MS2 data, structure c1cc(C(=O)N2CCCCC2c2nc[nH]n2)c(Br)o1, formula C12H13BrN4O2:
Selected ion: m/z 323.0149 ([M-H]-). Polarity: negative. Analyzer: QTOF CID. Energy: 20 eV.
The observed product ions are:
strong (>30%): 78.9193 [Br-] 323.0152 [C12H12BrN4O2-]
medium (5-30%): 134.0716 [C7H8N3-] 243.0897 [C12H11N4O2-]
weak (<5%): 177.0773 [C8H9N4O-]
Ion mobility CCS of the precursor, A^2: 163.2
